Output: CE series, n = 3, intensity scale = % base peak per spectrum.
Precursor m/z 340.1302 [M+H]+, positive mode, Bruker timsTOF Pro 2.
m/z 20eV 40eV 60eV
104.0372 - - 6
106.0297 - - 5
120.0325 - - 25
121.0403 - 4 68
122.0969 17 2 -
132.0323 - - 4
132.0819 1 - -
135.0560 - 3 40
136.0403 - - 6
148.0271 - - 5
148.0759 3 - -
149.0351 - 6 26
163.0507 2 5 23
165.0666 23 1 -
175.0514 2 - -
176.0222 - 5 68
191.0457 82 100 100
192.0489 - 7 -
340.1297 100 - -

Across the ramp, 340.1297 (C18H18N3O4+) is the base peak at the low end and 191.0457 (C9H7N2O3+) at the high end.
Fragments	191.0457 C9H7N2O3+, 165.0666 C8H9N2O2+, 163.0507 C8H7N2O2+, 149.0351 C7H5N2O2+, 135.0560 C7H7N2O+, 122.0969 C8H12N+, 121.0403 C6H5N2O+, 120.0325 C6H4N2O+
Formula	C18H17N3O4
Smiles	CCc1ccccc1NC(=O)C(=O)Nc1ccc2c(c1)oc(=O)n2C
Name	N'-(2-ethylphenyl)-N-(3-methyl-2-oxo-2,3-dihydro-1,3-benzoxazol-6-yl)ethanediamide
